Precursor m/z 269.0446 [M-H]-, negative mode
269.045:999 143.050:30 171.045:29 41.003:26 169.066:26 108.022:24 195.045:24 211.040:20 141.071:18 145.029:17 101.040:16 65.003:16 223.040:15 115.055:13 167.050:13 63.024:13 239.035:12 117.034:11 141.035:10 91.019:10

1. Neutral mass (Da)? 270.0528
2. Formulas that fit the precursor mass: C8H13ClF2N4S (+0.5 ppm), C10H19ClO2S2 (+1.4 ppm), C8H7FN6O4 (+2.2 ppm), C15H10O5 (-3.5 ppm); 18 CHNOPSFCl formulas within 5 ppm
3. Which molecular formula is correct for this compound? C15H10O5
4. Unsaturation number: 11
5. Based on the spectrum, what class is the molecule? Phenylpropanoids and polyketides > Flavonoids > Flavones
6. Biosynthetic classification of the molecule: Shikimates and Phenylpropanoids; Flavonoids; Flavonols
7. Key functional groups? phenol, benzene ring
8. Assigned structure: O=c1c(O)c(-c2ccccc2)oc2cc(O)cc(O)c12
9. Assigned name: Galangin
10. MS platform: Orbitrap ID-X
11. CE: stepped or merged NCE 20/60
